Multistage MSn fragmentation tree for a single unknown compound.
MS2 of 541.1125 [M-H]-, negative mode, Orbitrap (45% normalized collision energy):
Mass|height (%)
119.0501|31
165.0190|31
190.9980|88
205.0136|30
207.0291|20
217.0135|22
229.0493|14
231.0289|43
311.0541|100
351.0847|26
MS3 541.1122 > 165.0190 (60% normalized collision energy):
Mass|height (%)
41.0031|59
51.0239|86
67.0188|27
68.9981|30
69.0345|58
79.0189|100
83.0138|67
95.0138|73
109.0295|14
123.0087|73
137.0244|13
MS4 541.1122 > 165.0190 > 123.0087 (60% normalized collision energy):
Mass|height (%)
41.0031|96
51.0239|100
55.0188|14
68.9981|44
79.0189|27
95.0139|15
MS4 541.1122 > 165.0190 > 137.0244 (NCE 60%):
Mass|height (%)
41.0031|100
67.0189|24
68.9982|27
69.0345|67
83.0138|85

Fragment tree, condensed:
C30H21O10- -(C22H16O6)-> C8H5O4- -(C2H2O)-> C6H3O3-
C30H21O10- -(C22H16O6)-> C8H5O4- -(CO)-> C7H5O3-
formula: C30H22O10
class: Phenylpropanoids and polyketides > Flavonoids > Biflavonoids and polyflavonoids
smiles: c1(O)ccc(C2CC(=O)c3c(cc(O)c(-c4c(O)cc(O)c5c4OC(c4ccc(O)cc4)CC5=O)c3O)O2)cc1
name: Rhusflavone
main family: Anacardiaceae
